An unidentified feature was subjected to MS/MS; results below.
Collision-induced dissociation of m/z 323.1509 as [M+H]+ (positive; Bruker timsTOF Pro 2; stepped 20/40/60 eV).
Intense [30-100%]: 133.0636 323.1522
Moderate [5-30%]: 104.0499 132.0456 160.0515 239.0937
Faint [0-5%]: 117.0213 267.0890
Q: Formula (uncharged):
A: C18H18N4O2
Q: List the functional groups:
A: amide; benzene ring
Q: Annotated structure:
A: CCC1CN(C(=O)c2ccc3c(c2)nnn3C)c2ccccc2O1
